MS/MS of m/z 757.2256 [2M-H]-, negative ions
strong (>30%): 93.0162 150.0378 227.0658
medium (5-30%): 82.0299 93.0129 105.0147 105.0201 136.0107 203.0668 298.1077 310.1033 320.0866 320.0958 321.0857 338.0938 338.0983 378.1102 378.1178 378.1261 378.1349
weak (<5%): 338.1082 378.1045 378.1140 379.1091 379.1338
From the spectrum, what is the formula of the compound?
C18H19F2N3O2S
Compound:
1-benzyl-N-(4,4-difluoro-3-hydroxybutyl)-3-methyl-1H-thieno[2,3-c]pyrazole-5-carboxamide
What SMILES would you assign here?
Cc1nn(Cc2ccccc2)c2sc(C(=O)NCCC(O)C(F)F)cc12
MS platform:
Bruker timsTOF Pro 2
Collision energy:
60 eV
CCS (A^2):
255.2
